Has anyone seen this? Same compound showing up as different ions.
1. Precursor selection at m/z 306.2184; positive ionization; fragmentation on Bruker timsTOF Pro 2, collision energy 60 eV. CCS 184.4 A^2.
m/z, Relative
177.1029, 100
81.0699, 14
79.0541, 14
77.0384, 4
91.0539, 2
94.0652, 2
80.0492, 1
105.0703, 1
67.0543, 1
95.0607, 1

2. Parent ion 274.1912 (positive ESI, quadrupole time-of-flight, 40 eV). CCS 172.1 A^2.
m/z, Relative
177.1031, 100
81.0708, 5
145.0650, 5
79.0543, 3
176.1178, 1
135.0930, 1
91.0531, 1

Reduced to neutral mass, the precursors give 305.2111 from 306.2184 as [M+H]+, 305.2101 from 274.1912 as [M+H-CH3OH]+.
- What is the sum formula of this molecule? C17H27N3O2
- Key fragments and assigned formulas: from the [M+H]+ precursor, 177.1029 C10H13N2O+; 81.0699 C6H9+; 79.0541 C6H7+; 77.0384 C6H5+
- SMILES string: COC1CCC(NC(=O)c2cc(C3CCCCC3)n[nH]2)CC1
